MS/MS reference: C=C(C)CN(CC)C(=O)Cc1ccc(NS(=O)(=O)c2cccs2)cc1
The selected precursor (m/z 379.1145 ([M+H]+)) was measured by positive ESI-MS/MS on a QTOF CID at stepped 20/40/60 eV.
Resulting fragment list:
strong (>30%): 100.1125 146.9575 252.0152 379.1157
medium (5-30%): 78.0463 98.9903 104.0497 105.0576 133.0527 148.9535 168.0116 232.1573
weak (<5%): 72.0807 82.9950 188.0530 254.0126
